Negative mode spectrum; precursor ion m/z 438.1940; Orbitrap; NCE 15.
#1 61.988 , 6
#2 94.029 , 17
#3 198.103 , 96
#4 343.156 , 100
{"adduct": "[M-H]-", "formula": "C26H25N5O2", "fragments": "343.156 C21H19N4O-, 198.103 C12H12N3-, 94.029 C5H4NO-", "groups": "urea; benzene ring; pyridine; pyrazole", "smiles": "O=C(Nc1cc(C2CC2)nn1-c1ccccc1)NC(Cn1ccccc1=O)c1ccccc1"}
